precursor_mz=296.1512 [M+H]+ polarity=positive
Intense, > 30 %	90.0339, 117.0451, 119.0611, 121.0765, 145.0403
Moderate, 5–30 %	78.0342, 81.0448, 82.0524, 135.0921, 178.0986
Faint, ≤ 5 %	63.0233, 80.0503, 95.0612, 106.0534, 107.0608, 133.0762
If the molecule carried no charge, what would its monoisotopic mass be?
295.1433
Best-fit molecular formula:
C16H17N5O
Can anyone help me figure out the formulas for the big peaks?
145.0403 C8H5N2O+; 117.0451 C7H5N2+; 90.0339 C6H4N+
Groups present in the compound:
amide, pyridine, imidazole
Elucidated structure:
O=C(NCC1CCc2nccn2C1)c1cnc2ccccn12
Which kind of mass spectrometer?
Bruker timsTOF Pro 2
Which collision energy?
60 eV
Collision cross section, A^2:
172.0
